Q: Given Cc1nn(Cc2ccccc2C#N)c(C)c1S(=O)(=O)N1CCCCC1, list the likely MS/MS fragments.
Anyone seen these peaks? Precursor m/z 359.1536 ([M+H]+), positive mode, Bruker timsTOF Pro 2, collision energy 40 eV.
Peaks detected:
84.0813:0.064, 89.0389:0.022, 116.0497:1.000, 154.0658:0.026, 157.0767:0.054, 165.0704:0.021, 167.0735:0.131, 210.1028:0.025, 274.0651:0.508, 292.0751:0.034
